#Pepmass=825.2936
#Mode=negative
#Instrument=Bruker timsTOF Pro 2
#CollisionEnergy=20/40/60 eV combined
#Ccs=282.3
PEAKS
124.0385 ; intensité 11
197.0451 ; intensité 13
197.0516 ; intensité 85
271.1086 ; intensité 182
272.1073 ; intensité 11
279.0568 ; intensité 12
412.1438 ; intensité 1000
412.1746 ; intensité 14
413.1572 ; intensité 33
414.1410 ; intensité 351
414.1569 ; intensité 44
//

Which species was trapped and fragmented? [2M-H]-. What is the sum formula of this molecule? C22H24ClN3O3. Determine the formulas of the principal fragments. 412.1438 C22H23ClN3O3-, 271.1086 C15H15N2O3-. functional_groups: amide; lactam; benzene ring; aryl chloride. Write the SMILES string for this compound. Cc1c(Cl)cccc1NC(=O)CNC(=O)C1CC(=O)N(CCc2ccccc2)C1. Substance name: N-(3-chloro-2-methylphenyl)-2-{[5-oxo-1-(2-phenylethyl)pyrrolidin-3-yl]formamido}acetamide.
